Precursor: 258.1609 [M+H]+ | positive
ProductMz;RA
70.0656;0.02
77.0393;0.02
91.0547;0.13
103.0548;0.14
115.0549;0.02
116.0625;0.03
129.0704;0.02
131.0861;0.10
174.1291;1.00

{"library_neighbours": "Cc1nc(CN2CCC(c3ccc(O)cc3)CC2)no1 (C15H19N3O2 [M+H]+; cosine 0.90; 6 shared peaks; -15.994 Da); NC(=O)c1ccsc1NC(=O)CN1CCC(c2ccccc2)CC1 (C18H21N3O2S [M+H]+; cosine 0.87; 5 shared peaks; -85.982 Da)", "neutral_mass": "257.1528", "formula": "C15H19N3O", "fragments": "174.1291 C12H16N+; 103.0548 C8H7+; 91.0547 C7H7+", "smiles": "o1c(C)nnc1CN1CCC(c2ccccc2)CC1", "instrument": "Bruker timsTOF Pro 2", "collision_energy": "stepped 20/40/60 eV", "ccs": "165.1"}
